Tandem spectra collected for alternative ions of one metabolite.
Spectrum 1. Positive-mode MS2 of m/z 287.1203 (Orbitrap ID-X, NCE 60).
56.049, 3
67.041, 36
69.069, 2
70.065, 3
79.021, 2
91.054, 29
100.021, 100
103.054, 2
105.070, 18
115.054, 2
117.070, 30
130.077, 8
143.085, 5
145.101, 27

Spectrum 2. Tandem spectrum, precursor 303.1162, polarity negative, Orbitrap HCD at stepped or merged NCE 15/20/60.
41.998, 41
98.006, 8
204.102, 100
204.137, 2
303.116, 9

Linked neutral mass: 304.1236 from 287.1203 as [M+H-H2O]+; 304.1235 from 303.1162 as [M-H]-
formula	C16H20N2O2S
fragments	from the [M-H]- precursor, 98.006 C4H4NS-, 41.998 CNO-
smiles	s1cccc1NC(=O)NCC(C)(O)CCc1ccccc1
